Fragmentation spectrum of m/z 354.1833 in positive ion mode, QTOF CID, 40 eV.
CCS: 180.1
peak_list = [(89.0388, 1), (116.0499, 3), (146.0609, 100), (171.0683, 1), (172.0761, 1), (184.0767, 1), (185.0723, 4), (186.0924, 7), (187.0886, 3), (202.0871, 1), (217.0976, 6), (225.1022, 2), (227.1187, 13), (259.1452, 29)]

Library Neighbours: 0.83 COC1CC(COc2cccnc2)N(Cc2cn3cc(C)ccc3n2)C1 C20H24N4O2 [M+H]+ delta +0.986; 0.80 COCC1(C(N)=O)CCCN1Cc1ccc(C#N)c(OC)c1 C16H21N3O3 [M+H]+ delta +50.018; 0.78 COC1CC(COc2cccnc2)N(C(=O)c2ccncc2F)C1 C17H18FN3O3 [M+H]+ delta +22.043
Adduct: [M+H]+
Candidate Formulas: C19H28ClNO3 (+0.7 ppm), C10H24FN9O2S (+0.7 ppm), C20H23N3O3 (+5.9 ppm), C12H22F3N7O2 (-7.6 ppm), C22H24FNO2 (-8.7 ppm); 46 CHNOPSFCl formulas within 10 ppm
Formula: C20H23N3O3
Precursor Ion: C20H24N3O3+
Fragments: 259.1452 C15H19N2O2+; 227.1187 C14H15N2O+; 217.0976 C12H13N2O2+; 186.0924 C12H12NO+; 185.0723 C11H9N2O+; 146.0609 C9H8NO+
Smiles: COc1cc(CN2CC(OC)CC2COc2cccnc2)ccc1C#N
